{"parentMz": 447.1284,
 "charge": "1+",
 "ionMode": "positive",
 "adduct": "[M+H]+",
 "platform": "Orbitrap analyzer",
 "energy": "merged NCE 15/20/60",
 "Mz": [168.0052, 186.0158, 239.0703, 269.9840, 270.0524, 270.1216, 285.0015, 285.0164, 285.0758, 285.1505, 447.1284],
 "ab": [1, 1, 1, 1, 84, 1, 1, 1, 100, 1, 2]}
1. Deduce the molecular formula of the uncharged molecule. C22H22O10
2. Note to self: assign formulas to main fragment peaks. 285.0758 C16H13O5+; 270.0524 C15H10O5+
3. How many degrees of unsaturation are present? 12
4. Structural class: Flavonoids
5. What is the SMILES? OC1C(O)C(CO)OC(Oc2cc3oc(-c4ccccc4)cc(=O)c3c(O)c2OC)C1O
6. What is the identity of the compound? Oroxylin 7-O-glucoside
